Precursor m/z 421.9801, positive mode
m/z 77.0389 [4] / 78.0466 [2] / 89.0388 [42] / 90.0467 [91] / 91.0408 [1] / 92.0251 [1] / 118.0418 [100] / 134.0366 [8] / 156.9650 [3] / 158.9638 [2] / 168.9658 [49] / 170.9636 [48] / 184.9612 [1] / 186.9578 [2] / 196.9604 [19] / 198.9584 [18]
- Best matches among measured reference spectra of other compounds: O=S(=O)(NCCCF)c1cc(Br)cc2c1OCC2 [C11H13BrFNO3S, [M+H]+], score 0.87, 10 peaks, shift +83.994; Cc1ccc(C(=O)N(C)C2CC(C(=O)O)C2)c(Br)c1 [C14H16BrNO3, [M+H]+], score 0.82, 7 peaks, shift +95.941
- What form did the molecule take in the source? [M+H]+
- Exact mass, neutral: 420.9732
- State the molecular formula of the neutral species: C16H12BrN3O4S
- Product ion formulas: 196.9604 C8H6BrO+; 168.9658 C7H6Br+; 90.0467 C7H6+; 89.0388 C7H5+; 77.0389 C6H5+
- From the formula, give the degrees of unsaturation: 12
- Best-matching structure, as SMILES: O=S(=O)(Nc1nnc(-c2ccccc2)o1)c1cc(Br)cc2c1OCC2
- So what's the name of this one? 5-bromo-N-(5-phenyl-1,3,4-oxadiazol-2-yl)-2,3-dihydro-1-benzofuran-7-sulfonamide
- Instrument: Bruker timsTOF Pro 2
- Collision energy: 60 eV
- CCS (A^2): 186.8
